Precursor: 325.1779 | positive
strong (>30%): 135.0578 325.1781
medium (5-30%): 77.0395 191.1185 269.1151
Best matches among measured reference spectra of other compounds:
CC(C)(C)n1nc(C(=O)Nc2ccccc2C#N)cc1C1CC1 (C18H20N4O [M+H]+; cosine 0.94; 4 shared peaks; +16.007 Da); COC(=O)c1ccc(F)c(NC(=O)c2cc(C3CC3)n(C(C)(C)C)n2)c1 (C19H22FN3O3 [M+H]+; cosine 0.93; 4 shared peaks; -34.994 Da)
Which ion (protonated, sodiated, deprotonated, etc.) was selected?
[M+H]+
Candidate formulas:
C17H20N6O (+2.4 ppm), C9H24N8O3S (+4.4 ppm), C19H29ClS (+8.6 ppm), C10H25N6O4P (+9.7 ppm); 35 CHNOPSFCl formulas within 10 ppm
From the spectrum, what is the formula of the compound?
C17H20N6O
Detected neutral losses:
C4H8 (butene) to 269.1151
Notes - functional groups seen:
amide; pyrazole; pyrimidine
Give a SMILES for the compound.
CC(C)(C)n1nc(C(=O)Nc2ccnc3ccnn23)cc1C1CC1
Which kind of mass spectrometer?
Bruker timsTOF Pro 2
Collision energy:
20/40/60 eV combined
CCS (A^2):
182.2
